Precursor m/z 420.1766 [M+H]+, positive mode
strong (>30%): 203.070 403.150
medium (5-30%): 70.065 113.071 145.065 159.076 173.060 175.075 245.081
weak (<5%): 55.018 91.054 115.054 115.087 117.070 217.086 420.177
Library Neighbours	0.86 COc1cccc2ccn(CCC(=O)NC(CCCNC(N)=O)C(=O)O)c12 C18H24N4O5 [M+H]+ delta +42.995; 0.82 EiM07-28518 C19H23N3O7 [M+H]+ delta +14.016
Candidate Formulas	C20H25N3O7 (+0.2 ppm), C19H23F2N7S (-2.5 ppm), C17H32ClF2NO4S (-3.7 ppm); 69 CHNOPSFCl formulas within 5 ppm
Formula	C20H25N3O7
Groups	carboxylic acid; amide; methoxy; urea; benzene ring
Name	EiM08-08815
Smiles	COc1cc2oc(=O)cc(C)c2cc1CCC(=O)NC(CCCNC(N)=O)C(=O)O
Instrument	Orbitrap ID-X, MSn scans merged into one pseudo-MS2
Collision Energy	merged NCE 15/20/40/60
